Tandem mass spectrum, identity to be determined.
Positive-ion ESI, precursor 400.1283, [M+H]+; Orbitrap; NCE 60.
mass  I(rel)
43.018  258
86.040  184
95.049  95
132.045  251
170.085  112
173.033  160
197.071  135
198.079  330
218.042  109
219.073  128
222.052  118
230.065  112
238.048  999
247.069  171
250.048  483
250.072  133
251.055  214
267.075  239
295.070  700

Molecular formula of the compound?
C18H17F4N3O3
Compound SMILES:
NCc1cc(Oc2cccc(C(=O)N3CC(O)C(F)C3)c2)nc(C(F)(F)F)c1
